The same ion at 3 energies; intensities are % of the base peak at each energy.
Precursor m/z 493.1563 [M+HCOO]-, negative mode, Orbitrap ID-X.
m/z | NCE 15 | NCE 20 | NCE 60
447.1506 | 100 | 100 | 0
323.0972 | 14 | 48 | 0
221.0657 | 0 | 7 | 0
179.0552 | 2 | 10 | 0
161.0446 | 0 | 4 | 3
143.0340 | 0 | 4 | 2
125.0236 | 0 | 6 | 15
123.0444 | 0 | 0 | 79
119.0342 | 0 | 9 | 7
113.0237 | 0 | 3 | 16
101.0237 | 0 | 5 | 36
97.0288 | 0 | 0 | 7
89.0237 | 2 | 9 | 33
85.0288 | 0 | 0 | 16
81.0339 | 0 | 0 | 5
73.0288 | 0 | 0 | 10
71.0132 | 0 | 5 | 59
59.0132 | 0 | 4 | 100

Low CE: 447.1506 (C19H27O12-) most intense. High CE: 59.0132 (C2H3O2-) most intense.
1. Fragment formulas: 447.1506 C19H27O12-, 323.0972 C12H19O10-, 125.0236 C6H5O3-, 123.0444 C7H7O2-, 113.0237 C5H5O3-, 101.0237 C4H5O3-, 89.0237 C3H5O3-, 85.0288 C4H5O2-
2. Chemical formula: C19H28O12
3. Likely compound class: Organic oxygen compounds / Organooxygen compounds
4. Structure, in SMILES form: Cc1cc(O)cc(OC2OC(COC3OC(CO)C(O)C(O)C3O)C(O)C(O)C2O)c1
5. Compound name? Orcinol gentiobioside
